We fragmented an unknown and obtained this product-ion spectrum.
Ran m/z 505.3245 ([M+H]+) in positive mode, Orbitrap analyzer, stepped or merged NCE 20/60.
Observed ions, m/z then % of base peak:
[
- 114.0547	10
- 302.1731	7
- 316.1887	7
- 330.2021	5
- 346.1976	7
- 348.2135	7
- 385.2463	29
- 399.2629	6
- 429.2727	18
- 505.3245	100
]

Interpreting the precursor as [M+H]+ gives M = 505.3245 - 1.0073, i.e. 504.3172 Da.
There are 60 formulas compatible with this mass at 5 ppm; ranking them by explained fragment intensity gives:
C24H40N8O4 -0.1 ppm, 100%
C24H48N4O3S2 +0.9 ppm, 94%
C22H45N6O5P -3.3 ppm, 93%
C29H42F2N2O3 +1.7 ppm, 86%
C23H44N4O8 +2.6 ppm, 86%
Formula C24H40N8O4 matches the most product ion signal (-0.1 ppm, 9 rings plus double bonds).
Consistent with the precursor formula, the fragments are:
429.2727 C21H33N8O2+, loss of C3H8O2
385.2463 C19H29N8O+, loss of C5H12O3
348.2135 C16H26N7O2+, loss of C8H15NO2
316.1887 C15H22N7O+, loss of C9H19NO3
302.1731 C14H20N7O+, loss of C10H21NO3
Class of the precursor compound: Organonitrogen compounds / Amines
Which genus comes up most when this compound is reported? Prangos
Final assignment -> dipyridamole, C24H40N8O4, n1c(N(CCO)CCO)nc2c(N3CCCCC3)nc(N(CCO)CCO)nc2c1N1CCCCC1
